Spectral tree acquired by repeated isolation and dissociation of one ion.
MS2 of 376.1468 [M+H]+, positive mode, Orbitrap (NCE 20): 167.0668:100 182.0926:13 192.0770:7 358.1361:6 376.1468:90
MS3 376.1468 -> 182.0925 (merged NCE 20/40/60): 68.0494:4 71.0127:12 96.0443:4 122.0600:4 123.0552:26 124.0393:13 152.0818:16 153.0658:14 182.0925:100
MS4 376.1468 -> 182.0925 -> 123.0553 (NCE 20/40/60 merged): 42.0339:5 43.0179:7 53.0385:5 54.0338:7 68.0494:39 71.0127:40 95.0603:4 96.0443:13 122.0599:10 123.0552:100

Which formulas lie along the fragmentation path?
C19H20F2N3O3+ -(C11H8F2O)-> C8H12N3O2+ -(C2H5NO)-> C6H7N2O+
Formula	C19H19F2N3O3
Smiles	O=C(NCc1nc2c(c(=O)[nH]1)COCC2)C1(c2c(F)cccc2F)CCC1
